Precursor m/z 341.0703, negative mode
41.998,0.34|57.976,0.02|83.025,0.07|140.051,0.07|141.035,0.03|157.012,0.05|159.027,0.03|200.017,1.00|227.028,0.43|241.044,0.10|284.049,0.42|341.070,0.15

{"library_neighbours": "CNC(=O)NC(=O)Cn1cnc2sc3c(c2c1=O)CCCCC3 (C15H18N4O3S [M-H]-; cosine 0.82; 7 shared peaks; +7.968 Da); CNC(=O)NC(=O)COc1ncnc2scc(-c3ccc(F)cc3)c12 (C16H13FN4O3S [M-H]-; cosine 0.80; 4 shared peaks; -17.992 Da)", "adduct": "[M-H]-", "formula": "C16H14N4O3S", "diagnostic_ions": "41.998 = cyanate", "smiles": "CNC(=O)NC(=O)Cn1cnc2sc(-c3ccccc3)cc2c1=O", "instrument": "Orbitrap ID-X, MSn scans merged into one pseudo-MS2", "collision_energy": "merged NCE 20/30/40/60"}
